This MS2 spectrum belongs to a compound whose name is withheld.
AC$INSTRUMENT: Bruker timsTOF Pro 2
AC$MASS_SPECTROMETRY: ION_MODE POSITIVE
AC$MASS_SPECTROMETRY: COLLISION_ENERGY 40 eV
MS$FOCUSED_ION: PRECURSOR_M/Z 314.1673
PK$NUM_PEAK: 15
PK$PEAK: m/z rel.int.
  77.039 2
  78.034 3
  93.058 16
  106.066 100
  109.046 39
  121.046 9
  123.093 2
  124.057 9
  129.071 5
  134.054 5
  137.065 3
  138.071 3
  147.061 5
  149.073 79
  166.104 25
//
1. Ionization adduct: [M+H]+
2. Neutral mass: 313.1590
3. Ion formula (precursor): C18H21FN3O+
4. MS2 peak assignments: 166.104 C10H13FN+; 149.073 C8H9N2O+; 109.046 C7H6F+
5. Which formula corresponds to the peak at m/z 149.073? C8H9N2O+
6. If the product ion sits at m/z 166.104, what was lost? C8H8N2O
7. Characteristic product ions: 109.046 = fluorobenzyl; 77.039 = phenyl
8. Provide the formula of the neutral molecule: C18H20FN3O
9. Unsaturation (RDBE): 10
10. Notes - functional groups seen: urea, benzene ring, pyridine, aryl fluoride
11. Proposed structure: c1ncccc1CCNC(=O)NCC1(c2cccc(F)c2)CC1
12. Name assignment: 3-{[1-(3-fluorophenyl)cyclopropyl]methyl}-1-[2-(pyridin-3-yl)ethyl]urea
